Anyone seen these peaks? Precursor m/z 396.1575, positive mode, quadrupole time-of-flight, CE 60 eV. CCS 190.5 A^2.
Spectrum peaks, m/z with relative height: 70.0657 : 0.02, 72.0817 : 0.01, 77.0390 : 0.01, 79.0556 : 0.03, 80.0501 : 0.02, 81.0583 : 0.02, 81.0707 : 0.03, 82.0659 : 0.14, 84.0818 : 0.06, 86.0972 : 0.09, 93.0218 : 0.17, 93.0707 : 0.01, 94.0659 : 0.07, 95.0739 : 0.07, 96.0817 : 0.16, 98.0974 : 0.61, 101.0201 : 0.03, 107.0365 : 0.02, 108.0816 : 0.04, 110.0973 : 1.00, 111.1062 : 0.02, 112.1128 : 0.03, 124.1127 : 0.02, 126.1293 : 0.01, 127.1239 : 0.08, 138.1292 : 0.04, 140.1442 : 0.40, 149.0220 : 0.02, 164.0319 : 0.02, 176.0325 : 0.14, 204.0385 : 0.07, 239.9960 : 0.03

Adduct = [M+H]+
Formula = C16H24F3N3O3S
Groups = tertiary amine, sulfonamide, pyridine, piperidine, trifluoromethyl
Smiles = O(CC(F)(F)F)c1ccc(S(=O)(=O)NCC2CCN(CCC)CC2)cn1
